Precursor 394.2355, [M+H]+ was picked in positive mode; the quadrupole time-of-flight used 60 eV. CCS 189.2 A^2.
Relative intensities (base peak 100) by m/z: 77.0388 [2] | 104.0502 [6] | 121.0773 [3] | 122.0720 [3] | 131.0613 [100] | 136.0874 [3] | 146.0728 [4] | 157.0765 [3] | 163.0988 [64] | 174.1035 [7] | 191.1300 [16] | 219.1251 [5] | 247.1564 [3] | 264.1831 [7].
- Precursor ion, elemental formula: C21H28N7O+
- Interpret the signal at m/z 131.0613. C8H7N2+
- Proposed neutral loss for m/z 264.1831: C8H6N2
- Diagnostic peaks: 77.0388 = phenyl
- Which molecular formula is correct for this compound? C21H27N7O
- Molecular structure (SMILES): Cc1nc(C(=O)N(C)C)nc(N2CCC(NCc3ccc4[nH]cnc4c3)C2)c1C
